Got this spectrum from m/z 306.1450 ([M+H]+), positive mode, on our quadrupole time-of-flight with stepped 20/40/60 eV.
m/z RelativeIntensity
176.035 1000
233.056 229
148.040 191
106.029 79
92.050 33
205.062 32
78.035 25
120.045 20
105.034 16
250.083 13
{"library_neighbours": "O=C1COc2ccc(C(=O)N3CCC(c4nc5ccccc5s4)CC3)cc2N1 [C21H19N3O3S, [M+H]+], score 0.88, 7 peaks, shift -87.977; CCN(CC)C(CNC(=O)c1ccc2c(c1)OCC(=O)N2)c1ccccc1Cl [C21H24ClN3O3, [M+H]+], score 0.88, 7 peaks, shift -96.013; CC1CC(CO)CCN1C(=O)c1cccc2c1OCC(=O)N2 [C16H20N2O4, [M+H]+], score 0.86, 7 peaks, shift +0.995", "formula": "C15H19N3O4", "fragments": "233.056 C11H9N2O4+; 205.062 C10H9N2O3+; 176.035 C9H6NO3+; 148.040 C8H6NO2+; 106.029 C6H4NO+; 92.050 C6H6N+", "groups": "amide, lactam, benzene ring", "smiles": "CC(C)(C)NC(=O)CNC(=O)c1ccc2c(c1)NC(=O)CO2"}
